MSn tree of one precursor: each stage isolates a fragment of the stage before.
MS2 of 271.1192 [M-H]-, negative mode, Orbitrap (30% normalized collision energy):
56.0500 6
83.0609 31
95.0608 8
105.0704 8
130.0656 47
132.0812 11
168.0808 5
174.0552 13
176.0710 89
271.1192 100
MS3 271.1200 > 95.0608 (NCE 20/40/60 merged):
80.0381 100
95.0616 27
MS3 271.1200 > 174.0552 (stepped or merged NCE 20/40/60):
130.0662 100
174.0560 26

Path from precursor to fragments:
C14H15N4O2- -(C4H7N3)-> C10H8NO2-
What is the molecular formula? C14H16N4O2
Best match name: 2-[(1-methyl-1H-1,2,3-triazol-4-yl)methyl]-1,2,3,4-tetrahydroisoquinoline-3-carboxylic acid
Structure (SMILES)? Cn1cc(CN2Cc3ccccc3CC2C(=O)O)nn1
